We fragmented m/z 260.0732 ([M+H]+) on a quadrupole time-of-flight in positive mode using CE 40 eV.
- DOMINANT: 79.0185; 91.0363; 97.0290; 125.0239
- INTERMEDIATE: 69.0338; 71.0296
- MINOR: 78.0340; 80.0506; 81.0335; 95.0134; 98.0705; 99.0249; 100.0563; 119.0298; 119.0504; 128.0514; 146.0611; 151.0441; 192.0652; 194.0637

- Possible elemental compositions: C11H11F2NO4 (+1.2 ppm), C9H13F4NOS (+2.0 ppm), C14H13NO2S (-3.0 ppm), C6H14FN3O5S (+8.1 ppm), C9H11ClFN5O (+8.9 ppm); 26 CHNOPSFCl formulas within 10 ppm
- Which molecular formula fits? C11H11F2NO4
- Give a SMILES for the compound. CC1(C(=O)NCc2ccc(C(=O)O)o2)CC1(F)F
